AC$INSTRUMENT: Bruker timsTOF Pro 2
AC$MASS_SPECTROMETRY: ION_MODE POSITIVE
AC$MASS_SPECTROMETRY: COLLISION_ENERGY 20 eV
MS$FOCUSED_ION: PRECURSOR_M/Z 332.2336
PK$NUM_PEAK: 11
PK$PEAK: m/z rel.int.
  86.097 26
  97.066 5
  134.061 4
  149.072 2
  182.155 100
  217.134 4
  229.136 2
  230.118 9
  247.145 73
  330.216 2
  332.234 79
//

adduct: [M+H]+
formula: C19H29N3O2
groups: amide; secondary amine; tertiary amine; benzene ring; piperidine
smiles: NC(=O)c1cccc(CNCC2(N3CCCCC3)CCOCC2)c1
